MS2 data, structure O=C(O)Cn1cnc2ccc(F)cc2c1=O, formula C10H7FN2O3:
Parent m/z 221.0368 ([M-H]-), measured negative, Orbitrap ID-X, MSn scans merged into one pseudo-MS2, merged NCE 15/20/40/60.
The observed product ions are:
high | 110.0409; 177.0464 [C9H6FN2O-]
mid | 41.9983 [CNO-]; 90.0347; 95.0300; 120.0253; 149.0518 [C8H6FN2-]
low | 50.0034; 75.0239; 100.0191; 221.0363 [C10H6FN2O3-]
